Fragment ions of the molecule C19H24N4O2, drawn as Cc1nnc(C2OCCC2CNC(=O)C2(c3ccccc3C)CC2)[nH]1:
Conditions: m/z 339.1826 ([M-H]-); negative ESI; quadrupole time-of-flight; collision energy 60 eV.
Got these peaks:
**30-100%** 122.0721 [C6H8N3-]
**5-30%** 110.0364 [C4H4N3O-] 134.0730 [C7H8N3-]
**0-5%** 96.0563 [C4H6N3-] 115.0544 [C9H7-] 121.0661 [C8H9O-]
Collision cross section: 192.9
